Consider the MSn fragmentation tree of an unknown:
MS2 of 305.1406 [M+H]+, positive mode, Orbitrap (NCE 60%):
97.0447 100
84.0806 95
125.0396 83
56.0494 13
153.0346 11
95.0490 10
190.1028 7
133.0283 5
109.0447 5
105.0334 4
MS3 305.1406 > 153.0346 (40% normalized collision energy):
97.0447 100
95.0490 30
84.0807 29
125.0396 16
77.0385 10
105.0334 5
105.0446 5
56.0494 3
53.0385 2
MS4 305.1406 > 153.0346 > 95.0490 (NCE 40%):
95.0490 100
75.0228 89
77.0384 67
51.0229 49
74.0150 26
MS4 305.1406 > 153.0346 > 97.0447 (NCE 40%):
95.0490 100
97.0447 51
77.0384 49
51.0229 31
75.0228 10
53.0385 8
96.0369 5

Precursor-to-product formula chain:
C15H18FN4O2+ -(C7H12N4)-> C8H6FO2+ -(C2O2)-> C6H6F+
{"formula": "C15H17FN4O2", "name": "2-(2-fluorophenyl)-2-[3-(1H-1,2,4-triazol-1-yl)piperidin-1-yl]acetic acid", "smiles": "C1CCC(n2cncn2)CN1C(C(=O)O)c1ccccc1F"}
